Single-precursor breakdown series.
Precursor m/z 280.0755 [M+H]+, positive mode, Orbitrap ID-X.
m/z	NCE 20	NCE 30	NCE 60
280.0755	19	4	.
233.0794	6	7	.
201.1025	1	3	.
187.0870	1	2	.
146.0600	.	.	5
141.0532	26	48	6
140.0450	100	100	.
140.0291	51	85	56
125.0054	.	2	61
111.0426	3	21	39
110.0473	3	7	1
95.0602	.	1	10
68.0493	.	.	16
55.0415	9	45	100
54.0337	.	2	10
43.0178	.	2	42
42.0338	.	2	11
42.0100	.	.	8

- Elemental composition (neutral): C12H13N3O3S
- Structure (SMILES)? S(C)c1ccc(OCc2ncc([N+](=O)[O-])n2C)cc1
- Identify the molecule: Fexinidazole
